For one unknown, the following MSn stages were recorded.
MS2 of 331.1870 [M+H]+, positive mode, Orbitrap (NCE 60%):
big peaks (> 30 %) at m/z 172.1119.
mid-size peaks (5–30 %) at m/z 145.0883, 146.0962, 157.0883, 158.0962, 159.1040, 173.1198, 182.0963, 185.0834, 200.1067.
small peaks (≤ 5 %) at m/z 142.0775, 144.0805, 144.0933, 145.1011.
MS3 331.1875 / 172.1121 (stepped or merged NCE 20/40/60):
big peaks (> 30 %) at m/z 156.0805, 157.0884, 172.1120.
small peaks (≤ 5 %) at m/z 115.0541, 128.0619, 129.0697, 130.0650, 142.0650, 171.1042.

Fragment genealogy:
C16H23N6O2+, minus C4H9N5O2 gives C12H14N+
formula	C16H22N6O2
smiles	COC(=O)N1CCCC(Nc2nnn(C)n2)c2cc(C)cc(C)c21
